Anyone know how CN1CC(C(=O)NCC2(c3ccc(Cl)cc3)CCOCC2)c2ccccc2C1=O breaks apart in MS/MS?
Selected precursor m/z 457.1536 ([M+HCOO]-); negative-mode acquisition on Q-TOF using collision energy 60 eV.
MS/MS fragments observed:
77.040,2[C6H5-] 103.055,100[C8H7-] 130.043,3 158.061,36[C10H8NO-] 160.077,41[C10H10NO-]
CCS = 205.0
